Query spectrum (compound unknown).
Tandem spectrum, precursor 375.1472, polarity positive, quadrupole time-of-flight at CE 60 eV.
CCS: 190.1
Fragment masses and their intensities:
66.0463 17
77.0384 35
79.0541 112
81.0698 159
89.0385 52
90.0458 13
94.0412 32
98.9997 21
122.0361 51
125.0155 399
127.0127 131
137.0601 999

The [M+H]+ assignment implies a neutral mass of 375.1472 - 1.0073 = 374.1399 Da.
Taking C20H23ClN2O3 from the 103 candidates at 10 ppm (+0.5 ppm error, RDBE 10).
Peak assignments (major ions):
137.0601 C8H9O2+, loss of C12H15ClN2O
125.0155 C7H6Cl+, loss of C13H18N2O3; chlorobenzyl
89.0385 C7H5+, loss of C13H19ClN2O3
81.0698 C6H9+, loss of C14H15ClN2O3
79.0541 C6H7+, loss of C14H17ClN2O3
Everything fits 2-(2-chlorophenyl)-1-[4-(5-ethyl-4-methylfuran-2-carbonyl)piperazin-1-yl]ethan-1-one, C20H23ClN2O3, SMILES CCc1oc(C(=O)N2CCN(C(=O)Cc3ccccc3Cl)CC2)cc1C.
